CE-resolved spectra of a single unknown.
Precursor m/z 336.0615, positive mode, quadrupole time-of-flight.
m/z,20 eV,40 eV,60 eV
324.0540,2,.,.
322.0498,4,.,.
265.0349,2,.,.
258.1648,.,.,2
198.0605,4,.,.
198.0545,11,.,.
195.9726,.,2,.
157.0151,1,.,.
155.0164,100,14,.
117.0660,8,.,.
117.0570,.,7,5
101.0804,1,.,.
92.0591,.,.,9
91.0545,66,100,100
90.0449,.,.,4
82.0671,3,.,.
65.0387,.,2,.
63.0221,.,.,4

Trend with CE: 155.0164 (C7H7O2S+) dominant early, 91.0545 (C7H7+) dominant late.
What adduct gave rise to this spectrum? [M+H]+. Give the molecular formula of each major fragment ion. 155.0164 C7H7O2S+, 91.0545 C7H7+. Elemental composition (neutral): C12H12F3N3O3S. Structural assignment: Cc1ccc(S(=O)(=O)NC(C)c2nc(C(F)(F)F)no2)cc1. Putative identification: 4-methyl-N-{1-[3-(trifluoromethyl)-1,2,4-oxadiazol-5-yl]ethyl}benzene-1-sulfonamide.
